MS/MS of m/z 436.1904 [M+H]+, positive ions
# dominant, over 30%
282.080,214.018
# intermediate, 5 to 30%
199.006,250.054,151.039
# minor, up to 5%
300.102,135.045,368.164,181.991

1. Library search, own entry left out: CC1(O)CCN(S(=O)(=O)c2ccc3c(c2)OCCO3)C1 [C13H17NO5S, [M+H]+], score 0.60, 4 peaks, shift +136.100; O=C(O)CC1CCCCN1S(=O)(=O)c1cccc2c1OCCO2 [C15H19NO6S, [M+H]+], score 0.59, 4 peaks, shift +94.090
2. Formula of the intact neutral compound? C21H29N3O5S
3. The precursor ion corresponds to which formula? C21H30N3O5S+
4. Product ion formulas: 282.080 C13H16NO4S+; 250.054 C12H12NO3S+; 214.018 C8H8NO4S+; 199.006 C8H7O4S+
5. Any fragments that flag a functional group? 135.045 = methylenedioxybenzyl or methoxybenzoyl
6. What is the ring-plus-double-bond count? 9
7. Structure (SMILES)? COc1ccc(C(=O)N2CCN(C(=O)C3CC3)CC2)cc1S(=O)(=O)NC1CCCC1
8. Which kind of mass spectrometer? Bruker timsTOF Pro 2
9. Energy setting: 40 eV
10. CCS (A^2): 197.3
